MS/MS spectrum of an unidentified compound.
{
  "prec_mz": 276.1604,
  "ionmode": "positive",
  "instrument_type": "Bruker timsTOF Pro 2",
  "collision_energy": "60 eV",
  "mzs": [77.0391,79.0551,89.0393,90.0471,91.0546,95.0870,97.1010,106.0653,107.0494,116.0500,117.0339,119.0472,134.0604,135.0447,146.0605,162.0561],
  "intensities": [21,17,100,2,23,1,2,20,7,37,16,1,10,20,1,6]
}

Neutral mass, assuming [M+H]+: 276.1604 - 1.0073 = 275.1531 Da.
10 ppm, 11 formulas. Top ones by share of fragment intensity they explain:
C9H21N7OS +1.1 ppm, 41%
C16H21NO3 +3.6 ppm, 99%
C14H18FN5 -5.5 ppm, 78%
C9H18FN7O2 +9.2 ppm, 33%
Peak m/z 135.0447 is consistent with C8H7O2+, a subformula of C16H21NO3 but not of C14H18FN5.
Best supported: C16H21NO3, mass error +3.6 ppm, RDBE 7.
The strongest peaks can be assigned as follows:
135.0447 C8H7O2+, loss of C8H15NO
134.0604 C8H8NO+, loss of C8H14O2
117.0339 C8H5O+, loss of C8H17NO2
116.0500 C8H6N+, loss of C8H16O3
106.0653 C7H8N+, loss of C9H14O3
91.0546 C7H7+, loss of C9H15NO3; benzyl/tropylium
89.0393 C7H5+, loss of C9H17NO3
79.0551 C6H7+, loss of C10H15NO3
77.0391 C6H5+, loss of C10H17NO3; phenyl
Record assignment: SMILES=c1(CC(=O)NCC2CCCCC2)cccc(C(=O)O)c1; formula=C16H21NO3
